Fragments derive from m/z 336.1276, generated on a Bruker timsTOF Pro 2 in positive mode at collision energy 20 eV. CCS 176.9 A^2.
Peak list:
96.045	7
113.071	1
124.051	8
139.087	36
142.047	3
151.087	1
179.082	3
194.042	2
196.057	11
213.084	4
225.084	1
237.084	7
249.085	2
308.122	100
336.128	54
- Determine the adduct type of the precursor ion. [M+H]+
- Assign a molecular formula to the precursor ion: C15H16F2N5O2+
- Elemental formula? C15H15F2N5O2
- Translate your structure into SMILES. Cn1nncc1CC(=O)NC1CCN(c2c(F)cccc2F)C1=O
- Name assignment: N-[1-(2,6-difluorophenyl)-2-oxopyrrolidin-3-yl]-2-(1-methyl-1H-1,2,3-triazol-5-yl)acetamide
